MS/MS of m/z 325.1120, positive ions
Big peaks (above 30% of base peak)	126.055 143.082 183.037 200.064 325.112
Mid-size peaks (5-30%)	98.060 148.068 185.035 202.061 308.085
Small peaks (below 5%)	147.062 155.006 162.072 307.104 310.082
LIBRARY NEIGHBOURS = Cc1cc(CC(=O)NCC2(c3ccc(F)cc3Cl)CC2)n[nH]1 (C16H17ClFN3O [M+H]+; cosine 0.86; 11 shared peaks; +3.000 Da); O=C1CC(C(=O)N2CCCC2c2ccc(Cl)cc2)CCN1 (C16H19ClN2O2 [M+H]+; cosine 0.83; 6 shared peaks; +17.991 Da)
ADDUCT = [M+H]+
NEUTRAL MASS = 324.1041
FORMULA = C16H18ClFN2O2
NEUTRAL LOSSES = H3N (ammonia) to 308.085
SMILES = O=C1CC(C(=O)NCC2(c3ccc(F)cc3Cl)CC2)CCN1
INSTRUMENT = Bruker timsTOF Pro 2
COLLISION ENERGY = 20 eV
CCS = 171.9
